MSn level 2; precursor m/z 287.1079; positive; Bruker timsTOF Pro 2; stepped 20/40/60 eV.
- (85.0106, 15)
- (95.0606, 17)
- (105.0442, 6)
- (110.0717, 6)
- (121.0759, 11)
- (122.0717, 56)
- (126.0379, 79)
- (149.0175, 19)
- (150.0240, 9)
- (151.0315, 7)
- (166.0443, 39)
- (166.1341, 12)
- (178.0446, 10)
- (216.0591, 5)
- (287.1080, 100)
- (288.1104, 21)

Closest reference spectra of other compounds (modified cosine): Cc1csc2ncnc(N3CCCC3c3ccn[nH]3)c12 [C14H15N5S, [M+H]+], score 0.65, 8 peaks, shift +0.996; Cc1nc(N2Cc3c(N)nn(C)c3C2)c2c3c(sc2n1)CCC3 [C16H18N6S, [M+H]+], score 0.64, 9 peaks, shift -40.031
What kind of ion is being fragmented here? [M+H]+
Neutral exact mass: 286.1001
Formula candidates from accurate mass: C10H23O5PS (+0.8 ppm), C14H20Cl2N2 (+0.9 ppm), C13H14N6S (+2.0 ppm); 40 CHNOPSFCl formulas within 10 ppm
Formula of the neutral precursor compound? C13H14N6S
SMILES: Cc1csc2ncnc(N3Cc4c(N)nn(C)c4C3)c12
